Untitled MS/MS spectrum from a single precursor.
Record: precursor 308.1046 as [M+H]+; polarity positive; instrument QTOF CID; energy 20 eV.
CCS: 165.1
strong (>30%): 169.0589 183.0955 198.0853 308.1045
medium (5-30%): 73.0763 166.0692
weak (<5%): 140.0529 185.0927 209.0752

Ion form [M+H]+; neutral M computed as 308.1046 - 1.0073 = 307.0973.
Of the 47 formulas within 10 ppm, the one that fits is C12H16F3N3OS (+2.3 ppm, RDBE 5).
Taking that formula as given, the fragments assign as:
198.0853 C6H11F3N3O+, loss of C6H6S
183.0955 C9H15N2S+, loss of C3H2F3NO
169.0589 C5H8F3N2O+, loss of C7H9NS
73.0763 C3H9N2+, loss of C9H8F3NOS
Here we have 1-(2-{4H,5H,6H,7H-thieno[3,2-c]pyridin-5-yl}ethyl)-3-(2,2,2-trifluoroethyl)urea, C12H16F3N3OS, whose SMILES is O=C(NCCN1CCc2sccc2C1)NCC(F)(F)F.
